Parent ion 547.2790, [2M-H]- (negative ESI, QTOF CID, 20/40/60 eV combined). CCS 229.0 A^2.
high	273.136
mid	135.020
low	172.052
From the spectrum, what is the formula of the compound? C14H18N4O2
SMILES: Cn1cc(C(=O)Nc2ccncc2O)c(C(C)(C)C)n1
